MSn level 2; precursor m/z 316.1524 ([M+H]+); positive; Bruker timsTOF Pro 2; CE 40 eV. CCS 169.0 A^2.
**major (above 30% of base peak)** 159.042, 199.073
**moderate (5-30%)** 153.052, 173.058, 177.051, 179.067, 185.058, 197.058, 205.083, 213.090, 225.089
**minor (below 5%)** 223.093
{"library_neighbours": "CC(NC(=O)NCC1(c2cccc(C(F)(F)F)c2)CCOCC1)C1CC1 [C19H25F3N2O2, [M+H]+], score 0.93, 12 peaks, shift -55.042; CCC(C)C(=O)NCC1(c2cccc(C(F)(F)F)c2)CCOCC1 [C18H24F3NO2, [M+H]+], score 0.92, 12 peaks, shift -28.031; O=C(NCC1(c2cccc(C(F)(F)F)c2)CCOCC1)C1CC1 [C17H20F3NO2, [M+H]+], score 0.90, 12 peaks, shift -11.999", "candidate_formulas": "C16H20F3NO2 (+1.6 ppm), C13H22ClN5O2 (-3.4 ppm), C10H25N3O6S (-4.1 ppm), C12H27FNO3PS (+5.7 ppm), C14H19F6N (+9.4 ppm); 38 CHNOPSFCl formulas within 10 ppm", "formula": "C16H20F3NO2", "fragments": "199.073 C11H10F3+; 197.058 C11H8F3+; 177.051 C11H7F2+; 173.058 C9H8F3+; 159.042 C8H6F3+", "smiles": "CCC(=O)NCC1(c2cccc(C(F)(F)F)c2)CCOCC1"}
